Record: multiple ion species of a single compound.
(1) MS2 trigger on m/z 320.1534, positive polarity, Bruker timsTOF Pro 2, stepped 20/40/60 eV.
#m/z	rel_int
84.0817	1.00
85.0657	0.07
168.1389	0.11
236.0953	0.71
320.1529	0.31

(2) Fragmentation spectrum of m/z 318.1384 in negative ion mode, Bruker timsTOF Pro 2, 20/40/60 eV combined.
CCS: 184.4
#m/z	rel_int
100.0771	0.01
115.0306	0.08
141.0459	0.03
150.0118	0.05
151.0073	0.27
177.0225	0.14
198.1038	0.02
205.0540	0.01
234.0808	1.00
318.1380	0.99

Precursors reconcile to 319.1461 from 320.1534 as [M+H]+, 319.1457 from 318.1384 as [M-H]-.
Question: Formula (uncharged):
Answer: C17H22ClN3O
Question: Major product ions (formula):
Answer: from the [M+H]+ precursor, 236.0953 C12H15ClN3+; 168.1389 C10H18NO+; 85.0657 C5H9O+; 84.0817 C5H10N+
Question: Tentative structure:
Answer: c1(C#N)ccc(NC2CCN(C(=O)CC(C)C)CC2)cc1Cl
